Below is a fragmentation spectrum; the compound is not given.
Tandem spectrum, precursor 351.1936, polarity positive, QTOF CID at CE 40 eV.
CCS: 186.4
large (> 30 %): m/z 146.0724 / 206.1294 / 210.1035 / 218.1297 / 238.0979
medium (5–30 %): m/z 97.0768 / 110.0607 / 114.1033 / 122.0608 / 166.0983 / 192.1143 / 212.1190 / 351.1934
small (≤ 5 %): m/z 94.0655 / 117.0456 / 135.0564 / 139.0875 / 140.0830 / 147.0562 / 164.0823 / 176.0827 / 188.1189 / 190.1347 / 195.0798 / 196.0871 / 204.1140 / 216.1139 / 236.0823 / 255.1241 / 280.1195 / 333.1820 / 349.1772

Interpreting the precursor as [M+H]+ gives M = 351.1936 - 1.0073, i.e. 350.1863 Da.
Against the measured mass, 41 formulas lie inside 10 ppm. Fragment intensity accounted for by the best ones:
C16H23FN6O2 -0.9 ppm, 64%
C11H24ClFN10 +1.5 ppm, 67%
C19H22N6O +2.3 ppm, 78%
C17H27N4O2P -2.4 ppm, 71%
Final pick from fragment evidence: C19H22N6O, at +2.3 ppm, RDBE 12.
Interpretation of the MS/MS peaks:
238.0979 C14H12N3O+, loss of C5H11N3
218.1297 C12H16N3O+, loss of C7H7N3
206.1294 C11H16N3O+, loss of C8H7N3
204.1140 C11H14N3O+, loss of C8H9N3
192.1143 C10H14N3O+, loss of C9H9N3
190.1347 C11H16N3+, loss of C8H7N3O
166.0983 C8H12N3O+, loss of C11H11N3
146.0724 C8H8N3+, loss of C11H15N3O
117.0456 C7H5N2+, loss of C12H18N4O
We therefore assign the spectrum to Cc1nc(N2CCC(c3cc(O)nc(N4CCCC4)n3)C2)ccc1C#N, a compound of formula C19H22N6O.
